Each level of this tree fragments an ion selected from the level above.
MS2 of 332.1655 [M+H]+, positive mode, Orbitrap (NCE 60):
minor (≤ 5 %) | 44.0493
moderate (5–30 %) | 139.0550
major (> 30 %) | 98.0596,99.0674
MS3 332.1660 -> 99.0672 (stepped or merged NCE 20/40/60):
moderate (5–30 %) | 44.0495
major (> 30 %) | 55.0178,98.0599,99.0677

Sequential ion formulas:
C19H23FNO3+ -(C14H14FO2)-> C5H9NO+
Deduce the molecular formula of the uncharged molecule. C19H22FNO3. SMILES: Cc1cc(C)cc(OCCNC(=O)C(C)Oc2ccccc2F)c1.
